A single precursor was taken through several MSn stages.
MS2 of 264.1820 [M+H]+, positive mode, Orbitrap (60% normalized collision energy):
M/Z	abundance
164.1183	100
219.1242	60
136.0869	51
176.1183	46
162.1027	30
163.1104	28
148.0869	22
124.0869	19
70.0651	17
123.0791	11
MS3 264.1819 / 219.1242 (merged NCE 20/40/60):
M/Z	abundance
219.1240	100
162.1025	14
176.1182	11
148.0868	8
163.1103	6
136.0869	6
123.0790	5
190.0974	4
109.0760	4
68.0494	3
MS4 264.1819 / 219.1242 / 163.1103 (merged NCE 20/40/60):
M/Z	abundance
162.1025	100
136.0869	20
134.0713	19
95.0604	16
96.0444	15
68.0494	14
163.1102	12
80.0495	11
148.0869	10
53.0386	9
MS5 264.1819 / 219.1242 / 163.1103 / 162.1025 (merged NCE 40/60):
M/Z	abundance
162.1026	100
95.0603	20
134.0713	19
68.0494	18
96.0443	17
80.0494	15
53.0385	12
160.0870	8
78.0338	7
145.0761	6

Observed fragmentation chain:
C13H22N5O+, minus C2H7N gives C11H15N4O+, minus C2H2NO gives C9H13N3+, minus H gives C9H12N3+
Best-fit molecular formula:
C13H21N5O
Identify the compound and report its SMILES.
CCNC(=O)N1CCCC(c2nnc3n2CCC3)C1
